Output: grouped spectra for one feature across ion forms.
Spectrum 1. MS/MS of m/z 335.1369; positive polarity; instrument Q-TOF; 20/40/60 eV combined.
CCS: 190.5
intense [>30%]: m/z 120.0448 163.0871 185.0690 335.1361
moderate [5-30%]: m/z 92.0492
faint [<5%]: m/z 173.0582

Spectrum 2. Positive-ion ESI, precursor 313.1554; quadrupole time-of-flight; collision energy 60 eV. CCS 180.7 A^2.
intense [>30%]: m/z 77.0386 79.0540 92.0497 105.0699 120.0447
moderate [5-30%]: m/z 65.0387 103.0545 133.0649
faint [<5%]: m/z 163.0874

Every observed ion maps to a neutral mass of 312.1477 from 335.1369 as [M+Na]+, 312.1481 from 313.1554 as [M+H]+.
- Molecular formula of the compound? C18H20N2O3
- For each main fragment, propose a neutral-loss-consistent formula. from the [M+H]+ precursor, 120.0447 C7H6NO+, 105.0699 C8H9+, 92.0497 C6H6N+, 79.0540 C6H7+, 77.0386 C6H5+
- Enter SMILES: Cc1ccc(C)c(C(=O)Nc2ccc(C(=O)NCCO)cc2)c1
